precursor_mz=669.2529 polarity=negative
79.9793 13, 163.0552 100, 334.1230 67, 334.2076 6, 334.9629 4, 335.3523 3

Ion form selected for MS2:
[2M-H]-
Enter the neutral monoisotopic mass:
335.1304
Determine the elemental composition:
C16H21N3O3S
MS2 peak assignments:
334.1230 C16H20N3O3S-; 79.9793 H2NO2S-
Which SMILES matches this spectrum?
NS(=O)(=O)C1CCCN(C(=O)CCc2ccc3[nH]ccc3c2)C1
Instrument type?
Bruker timsTOF Pro 2
CE:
60 eV
CCS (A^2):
250.8
